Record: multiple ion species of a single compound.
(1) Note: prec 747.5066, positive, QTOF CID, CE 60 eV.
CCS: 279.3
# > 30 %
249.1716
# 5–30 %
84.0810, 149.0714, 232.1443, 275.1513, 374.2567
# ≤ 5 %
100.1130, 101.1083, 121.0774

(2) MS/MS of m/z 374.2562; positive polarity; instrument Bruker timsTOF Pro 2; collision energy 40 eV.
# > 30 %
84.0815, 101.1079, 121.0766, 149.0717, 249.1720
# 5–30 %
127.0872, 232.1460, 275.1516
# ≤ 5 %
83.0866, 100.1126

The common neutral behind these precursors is 373.2497 from 747.5066 as [2M+H]+; 373.2489 from 374.2562 as [M+H]+.
Q: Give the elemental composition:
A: C20H31N5O2
Q: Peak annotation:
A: from the [M+H]+ precursor, 249.1720 C13H21N4O+; 149.0717 C8H9N2O+; 121.0766 C7H9N2+; 101.1079 C5H13N2+; 84.0815 C5H10N+
Q: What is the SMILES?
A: O=C(NC1CCCCC1)NC1CCN(C(=O)C2CCc3[nH]ncc3C2)CC1
